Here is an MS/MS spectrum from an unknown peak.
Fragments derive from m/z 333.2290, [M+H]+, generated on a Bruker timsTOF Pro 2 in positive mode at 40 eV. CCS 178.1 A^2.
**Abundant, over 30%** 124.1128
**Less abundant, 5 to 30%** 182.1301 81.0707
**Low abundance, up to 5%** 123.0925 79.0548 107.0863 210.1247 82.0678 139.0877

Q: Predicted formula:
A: C18H28N4O2
Q: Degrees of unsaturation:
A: 7
Q: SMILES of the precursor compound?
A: Cn1cc(C2(C)CN(C(=O)C3CC4CCCCC4N3)CCO2)cn1
